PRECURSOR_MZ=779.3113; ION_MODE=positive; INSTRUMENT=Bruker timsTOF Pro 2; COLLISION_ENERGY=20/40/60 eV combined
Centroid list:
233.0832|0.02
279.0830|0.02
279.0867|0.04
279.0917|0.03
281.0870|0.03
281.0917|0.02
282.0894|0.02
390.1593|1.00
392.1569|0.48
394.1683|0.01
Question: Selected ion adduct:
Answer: [2M+H]+
Question: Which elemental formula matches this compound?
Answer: C20H24ClN3O3
Question: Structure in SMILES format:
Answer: Cc1ccc(-n2nc(C)c(CC(=O)N3CCCCC3C(=O)O)c2C)cc1Cl
Question: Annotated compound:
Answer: 1-{2-[1-(3-chloro-4-methylphenyl)-3,5-dimethyl-1H-pyrazol-4-yl]acetyl}piperidine-2-carboxylic acid
